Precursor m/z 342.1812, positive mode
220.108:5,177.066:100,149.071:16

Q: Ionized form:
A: [M+H]+
Q: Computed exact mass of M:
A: 341.1739
Q: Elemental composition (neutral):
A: C19H23N3O3
Q: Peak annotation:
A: 220.108 C11H14N3O2+; 177.066 C9H9N2O2+; 149.071 C8H9N2O+
Q: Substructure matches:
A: amide, benzene ring
Q: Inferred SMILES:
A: c1(=O)ccc(C2CC2)nn1CC(=O)NCCOc1cc(C)cc(C)c1
Q: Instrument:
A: Orbitrap ID-X
Q: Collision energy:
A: 20% (normalized)
